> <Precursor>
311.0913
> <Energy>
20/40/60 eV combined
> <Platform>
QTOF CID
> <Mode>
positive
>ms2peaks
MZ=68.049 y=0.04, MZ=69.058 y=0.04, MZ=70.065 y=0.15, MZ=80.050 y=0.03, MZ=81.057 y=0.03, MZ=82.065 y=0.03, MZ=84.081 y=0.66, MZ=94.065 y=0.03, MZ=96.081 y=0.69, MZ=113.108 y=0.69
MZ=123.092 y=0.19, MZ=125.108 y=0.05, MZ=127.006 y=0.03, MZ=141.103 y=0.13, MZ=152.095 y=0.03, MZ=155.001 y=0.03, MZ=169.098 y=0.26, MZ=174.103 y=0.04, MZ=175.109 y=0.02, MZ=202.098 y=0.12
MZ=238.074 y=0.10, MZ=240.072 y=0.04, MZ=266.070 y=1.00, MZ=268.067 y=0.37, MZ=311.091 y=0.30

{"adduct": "[M+H]+", "neutral_losses": "CH3NO (formamide (or NH3 + CO)) to 266.070", "formula": "C13H15ClN4O3", "smiles": "n1oc(CN2CCCCC(N)C2=O)nc1-c1ccc(Cl)o1", "name": "3-amino-1-{[3-(5-chlorofuran-2-yl)-1,2,4-oxadiazol-5-yl]methyl}azepan-2-one"}
